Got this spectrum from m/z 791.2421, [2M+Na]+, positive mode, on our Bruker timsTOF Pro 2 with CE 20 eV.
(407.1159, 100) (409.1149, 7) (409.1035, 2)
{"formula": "C19H20N4O3S"}
